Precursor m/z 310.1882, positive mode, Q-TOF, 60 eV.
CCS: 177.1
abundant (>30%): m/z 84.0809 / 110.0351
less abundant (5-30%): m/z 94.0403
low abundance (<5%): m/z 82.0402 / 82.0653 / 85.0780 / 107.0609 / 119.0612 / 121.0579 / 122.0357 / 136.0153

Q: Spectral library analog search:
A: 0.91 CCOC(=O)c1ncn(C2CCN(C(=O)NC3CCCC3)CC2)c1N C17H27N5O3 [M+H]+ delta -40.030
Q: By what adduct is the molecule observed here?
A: [M+H]+
Q: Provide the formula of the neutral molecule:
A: C14H23N5O3
Q: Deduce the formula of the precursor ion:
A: C14H24N5O3+
Q: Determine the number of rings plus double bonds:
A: 6
Q: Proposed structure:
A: CCNC(=O)N1CCC(n2cnc(C(=O)OCC)c2N)CC1
